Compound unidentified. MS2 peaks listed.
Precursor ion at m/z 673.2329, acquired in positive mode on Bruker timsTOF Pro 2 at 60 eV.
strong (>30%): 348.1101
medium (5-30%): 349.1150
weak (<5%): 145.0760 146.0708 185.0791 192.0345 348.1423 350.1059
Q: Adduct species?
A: [2M+Na]+
Q: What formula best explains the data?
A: C13H19N5O3S
Q: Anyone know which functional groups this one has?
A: sulfonamide, imidazole
Q: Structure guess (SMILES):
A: CC(C)(C)c1nc(NS(=O)(=O)c2cn3c(n2)CCCC3)no1
